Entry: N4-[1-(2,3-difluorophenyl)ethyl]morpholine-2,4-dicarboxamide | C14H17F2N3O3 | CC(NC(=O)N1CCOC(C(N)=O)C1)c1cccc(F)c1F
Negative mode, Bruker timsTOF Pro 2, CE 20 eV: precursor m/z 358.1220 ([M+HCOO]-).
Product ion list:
86.025	5
111.057	3
129.068	69
225.085	4
312.117	100
